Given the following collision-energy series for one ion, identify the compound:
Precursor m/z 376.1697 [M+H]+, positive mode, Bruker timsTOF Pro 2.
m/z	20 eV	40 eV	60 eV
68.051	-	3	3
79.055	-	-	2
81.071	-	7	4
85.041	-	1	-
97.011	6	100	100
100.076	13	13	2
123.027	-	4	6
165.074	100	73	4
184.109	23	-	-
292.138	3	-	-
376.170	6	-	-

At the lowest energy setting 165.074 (C10H13S+) is the base peak; at the highest, 97.011 (C5H5S+) is.
fragments	184.109 C8H14N3O2+, 165.074 C10H13S+, 100.076 C5H10NO+, 97.011 C5H5S+
formula	C19H25N3O3S
smiles	C1(c2nnc(C)o2)CC(OC)CN1C(=O)C1(c2cccs2)CCCCC1
name	2-[(2R,4S)-4-methoxy-1-[1-(thiophen-2-yl)cyclohexanecarbonyl]pyrrolidin-2-yl]-5-methyl-1,3,4-oxadiazole
